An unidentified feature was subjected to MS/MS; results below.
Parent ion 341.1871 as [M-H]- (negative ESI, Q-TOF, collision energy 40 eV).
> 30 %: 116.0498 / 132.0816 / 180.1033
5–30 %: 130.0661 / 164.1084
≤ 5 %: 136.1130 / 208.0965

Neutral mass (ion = [M-H]-): 341.1871 + 1.0073 = 342.1944 Da.
Of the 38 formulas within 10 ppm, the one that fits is C20H26N2O3 (+0.1 ppm, RDBE 9).
Key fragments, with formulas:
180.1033 C10H14NO2-, loss of C10H11NO
164.1084 C10H14NO-, loss of C10H11NO2
136.1130 C9H14N-, loss of C11H11NO3
132.0816 C9H10N-, loss of C11H15NO3
130.0661 C9H8N-, loss of C11H17NO3
116.0498 C8H6N-, loss of C12H19NO3
These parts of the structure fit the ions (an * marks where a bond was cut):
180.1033 *CN1C(C(=O)O)CC2CCCCC21
136.1130 *CN1C(*)CC2CCCCC21
132.0816 *N1c2ccccc2CC1C
130.0661 *N1c2ccccc2CC1C
Matched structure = 1-[2-(2-methyl-2,3-dihydro-1H-indol-1-yl)-2-oxoethyl]-octahydro-1H-indole-2-carboxylic acid, C20H26N2O3, C(C(=O)N1c2ccccc2CC1C)N1C(C(=O)O)CC2CCCCC21
Isomers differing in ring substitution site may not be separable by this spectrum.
